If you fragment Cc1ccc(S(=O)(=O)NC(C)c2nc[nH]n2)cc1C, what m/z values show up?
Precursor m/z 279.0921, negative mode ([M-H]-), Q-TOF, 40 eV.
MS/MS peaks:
{78.9740 | 6 / 79.9818 | 10 / 94.0415 | 10 / 118.0666 | 2 / 120.0821 | 56 / 184.0440 | 100}
